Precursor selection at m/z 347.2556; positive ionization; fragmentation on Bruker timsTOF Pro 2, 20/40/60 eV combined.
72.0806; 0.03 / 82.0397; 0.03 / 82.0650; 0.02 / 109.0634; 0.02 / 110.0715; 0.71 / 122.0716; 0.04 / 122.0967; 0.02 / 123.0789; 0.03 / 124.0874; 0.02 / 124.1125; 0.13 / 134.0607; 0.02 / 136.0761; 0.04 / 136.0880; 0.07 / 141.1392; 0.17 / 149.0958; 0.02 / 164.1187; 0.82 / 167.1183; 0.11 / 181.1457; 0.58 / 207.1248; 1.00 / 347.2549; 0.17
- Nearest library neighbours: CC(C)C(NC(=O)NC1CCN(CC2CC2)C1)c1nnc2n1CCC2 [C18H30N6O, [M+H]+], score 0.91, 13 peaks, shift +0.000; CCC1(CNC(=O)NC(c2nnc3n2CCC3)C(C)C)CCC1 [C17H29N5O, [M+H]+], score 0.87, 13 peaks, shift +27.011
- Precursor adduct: [M+H]+
- Monoisotopic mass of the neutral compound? 346.2481
- Assigned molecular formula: C18H30N6O
- Proposed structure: CC(C)C(NC(=O)NC1CCN(C2CC2)CC1)c1nnc2n1CCC2
